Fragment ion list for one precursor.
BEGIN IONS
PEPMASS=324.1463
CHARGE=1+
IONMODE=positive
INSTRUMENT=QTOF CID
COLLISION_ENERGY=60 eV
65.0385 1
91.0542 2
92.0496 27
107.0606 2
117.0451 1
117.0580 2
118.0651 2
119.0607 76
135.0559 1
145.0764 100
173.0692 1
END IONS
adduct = [M+H]+
precursor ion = C17H18N5O2+
formula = C17H17N5O2
groups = amide, urea, benzene ring, pyridine, imidazole
smiles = C(=O)(Cc1cn2cccc(C)c2n1)Nc1ccc(NC(N)=O)cc1
